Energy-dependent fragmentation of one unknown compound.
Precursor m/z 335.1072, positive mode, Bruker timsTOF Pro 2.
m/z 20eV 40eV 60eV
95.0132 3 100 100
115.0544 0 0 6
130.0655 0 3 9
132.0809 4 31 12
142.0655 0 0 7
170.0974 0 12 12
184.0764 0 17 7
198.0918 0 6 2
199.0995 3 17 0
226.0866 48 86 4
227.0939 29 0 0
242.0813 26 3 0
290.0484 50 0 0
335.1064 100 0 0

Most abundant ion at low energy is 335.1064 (C16H19N2O4S+); at high energy it is 95.0132 (C5H3O2+).
1. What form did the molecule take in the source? [M+H]+
2. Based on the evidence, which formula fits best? C16H18N2O4S
3. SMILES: O=C(c1ccco1)N1CCCc2cc(S(=O)(=O)N(C)C)ccc21
